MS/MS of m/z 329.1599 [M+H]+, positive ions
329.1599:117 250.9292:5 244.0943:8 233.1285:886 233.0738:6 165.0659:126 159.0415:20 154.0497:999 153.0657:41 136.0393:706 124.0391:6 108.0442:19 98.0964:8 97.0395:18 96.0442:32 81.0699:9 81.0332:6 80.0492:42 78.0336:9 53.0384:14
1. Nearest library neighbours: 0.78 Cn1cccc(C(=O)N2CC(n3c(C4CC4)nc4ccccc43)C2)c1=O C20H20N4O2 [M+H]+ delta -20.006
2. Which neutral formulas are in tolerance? C9H24N6O5S (-0.8 ppm), C14H24ClF3N2O (-0.9 ppm), C17H20N4O3 (-2.8 ppm), C10H20N10OS (-4.9 ppm); 23 CHNOPSFCl formulas within 5 ppm
3. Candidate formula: C17H20N4O3
4. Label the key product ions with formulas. 233.1285 C13H17N2O2+, 165.0659 C8H9N2O2+, 153.0657 C7H9N2O2+, 136.0393 C7H6NO2+, 96.0442 C5H6NO+, 80.0492 C5H6N+
5. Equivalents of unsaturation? 10
6. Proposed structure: Cn1cccc(C(=O)N2CCC(COc3ncccn3)CC2)c1=O
7. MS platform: Orbitrap ID-X
8. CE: NCE 20/30/60 merged
